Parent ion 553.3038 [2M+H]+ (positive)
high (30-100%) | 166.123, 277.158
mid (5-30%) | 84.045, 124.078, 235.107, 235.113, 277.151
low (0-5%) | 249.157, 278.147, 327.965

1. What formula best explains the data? C15H20N2O3
2. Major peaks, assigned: 235.107 C12H15N2O3+, 166.123 C10H16NO+, 84.045 C4H6NO+
3. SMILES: Cc1cc(NC(=O)C2CCC(=O)N2)ccc1OC(C)C
4. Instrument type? Bruker timsTOF Pro 2
5. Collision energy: 40 eV
6. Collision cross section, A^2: 232.7
